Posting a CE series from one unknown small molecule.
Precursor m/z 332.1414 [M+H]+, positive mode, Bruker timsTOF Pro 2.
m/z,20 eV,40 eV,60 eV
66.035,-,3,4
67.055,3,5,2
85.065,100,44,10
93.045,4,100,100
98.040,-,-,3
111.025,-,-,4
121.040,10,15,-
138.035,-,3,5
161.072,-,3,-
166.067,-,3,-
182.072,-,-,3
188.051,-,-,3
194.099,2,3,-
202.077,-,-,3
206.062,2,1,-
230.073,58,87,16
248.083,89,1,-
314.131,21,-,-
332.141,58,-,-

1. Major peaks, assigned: 314.131 C17H17FN3O2+; 248.083 C12H11FN3O2+; 230.073 C12H9FN3O+; 121.040 C6H5N2O+; 85.065 C5H9O+
2. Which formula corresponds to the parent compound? C17H18FN3O3
3. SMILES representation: Cc1cnc(C(=O)Nc2cc(F)ccc2OCC2CCCO2)cn1
